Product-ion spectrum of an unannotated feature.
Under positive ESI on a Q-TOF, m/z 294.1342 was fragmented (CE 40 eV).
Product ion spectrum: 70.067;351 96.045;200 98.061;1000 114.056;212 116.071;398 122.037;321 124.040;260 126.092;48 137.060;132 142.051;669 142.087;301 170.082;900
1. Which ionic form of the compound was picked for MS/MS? [M+H]+
2. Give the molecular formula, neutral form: C15H19NO5
3. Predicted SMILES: COc1ccccc1OCCC(=O)N1CCC(C(=O)O)C1
